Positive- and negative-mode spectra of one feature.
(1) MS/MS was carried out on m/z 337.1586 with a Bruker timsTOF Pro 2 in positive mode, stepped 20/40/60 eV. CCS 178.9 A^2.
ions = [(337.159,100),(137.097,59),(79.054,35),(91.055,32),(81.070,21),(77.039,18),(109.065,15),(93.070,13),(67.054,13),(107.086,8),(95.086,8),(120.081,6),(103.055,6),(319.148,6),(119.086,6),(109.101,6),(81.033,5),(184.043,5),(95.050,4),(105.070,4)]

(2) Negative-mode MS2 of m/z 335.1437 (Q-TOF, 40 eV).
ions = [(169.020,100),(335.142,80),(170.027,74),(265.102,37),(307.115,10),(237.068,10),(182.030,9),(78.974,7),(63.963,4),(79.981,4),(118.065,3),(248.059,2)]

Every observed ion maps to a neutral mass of 336.1513 from 337.1586 as [M+H]+; 336.1510 from 335.1437 as [M-H]-.
MolecularFormula: C17H24N2O3S. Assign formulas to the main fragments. from the [M-H]- precursor, 307.115 C15H19N2O3S-, 265.102 C13H17N2O2S-, 182.030 C8H8NO2S-, 169.020 C7H7NO2S-, 78.974 HNO2S-. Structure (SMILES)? NS(=O)(=O)c1ccc(CCNC2C3CCOC3C23CCC3)cc1.
